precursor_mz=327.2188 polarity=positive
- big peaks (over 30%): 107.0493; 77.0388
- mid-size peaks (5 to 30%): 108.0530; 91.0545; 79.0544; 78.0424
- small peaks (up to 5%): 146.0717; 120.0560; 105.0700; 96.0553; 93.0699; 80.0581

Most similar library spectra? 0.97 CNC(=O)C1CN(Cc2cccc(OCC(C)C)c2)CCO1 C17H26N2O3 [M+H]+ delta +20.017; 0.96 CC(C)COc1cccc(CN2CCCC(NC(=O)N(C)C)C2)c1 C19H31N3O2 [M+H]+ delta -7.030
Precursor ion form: [M+H]+
Identify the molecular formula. C19H26N4O
Which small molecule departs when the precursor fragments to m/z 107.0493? C12H20N4
Proposed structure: CC(C)COc1cccc(CN2CCC(Nc3ncccn3)C2)c1
Which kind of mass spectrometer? Bruker timsTOF Pro 2
Which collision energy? 60 eV
CCS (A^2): 182.3
